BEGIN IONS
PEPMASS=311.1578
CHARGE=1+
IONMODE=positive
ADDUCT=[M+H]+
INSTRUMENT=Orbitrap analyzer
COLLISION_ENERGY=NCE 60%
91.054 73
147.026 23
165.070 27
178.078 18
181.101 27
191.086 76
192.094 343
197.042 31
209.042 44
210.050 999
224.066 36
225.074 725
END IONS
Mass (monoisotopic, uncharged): 310.1504
Any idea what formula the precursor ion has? C19H23N2S+
Fragment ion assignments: 225.074 C15H13S+, 210.050 C14H10S+, 192.094 C15H12+, 191.086 C15H11+, 91.054 C7H7+
Fragment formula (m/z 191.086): C15H11+
Identify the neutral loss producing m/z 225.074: C4H10N2
Which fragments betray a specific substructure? 91.054 = benzyl/tropylium
From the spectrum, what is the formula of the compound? C19H22N2S
How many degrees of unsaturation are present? 10
Notes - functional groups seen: secondary amine; tertiary amine; benzene ring; piperazine
Propose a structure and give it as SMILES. Cc1cccc2c1Sc1ccccc1CC2N1CCNCC1
